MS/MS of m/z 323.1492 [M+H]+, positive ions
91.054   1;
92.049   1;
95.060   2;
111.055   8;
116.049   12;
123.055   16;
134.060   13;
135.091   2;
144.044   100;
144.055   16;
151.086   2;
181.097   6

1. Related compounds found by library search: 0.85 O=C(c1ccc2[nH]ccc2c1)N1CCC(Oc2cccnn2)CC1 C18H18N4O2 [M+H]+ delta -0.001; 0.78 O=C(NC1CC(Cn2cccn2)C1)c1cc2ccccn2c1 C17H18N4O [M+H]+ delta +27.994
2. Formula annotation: C18H18N4O2
3. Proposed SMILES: Cc1ccc(=O)n(CC2CN(C(=O)c3ccc4cc[nH]c4c3)C2)n1
4. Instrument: Orbitrap ID-X
5. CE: 60% (normalized)
